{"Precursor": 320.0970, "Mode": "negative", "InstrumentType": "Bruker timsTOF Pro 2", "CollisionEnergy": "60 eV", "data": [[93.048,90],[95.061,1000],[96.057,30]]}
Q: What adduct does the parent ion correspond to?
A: [M-H]-
Q: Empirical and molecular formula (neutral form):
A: C16H17ClFN3O
Q: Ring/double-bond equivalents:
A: 9
Q: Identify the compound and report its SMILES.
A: Cc1cc(CC(=O)NCC2(c3ccc(F)cc3Cl)CC2)n[nH]1
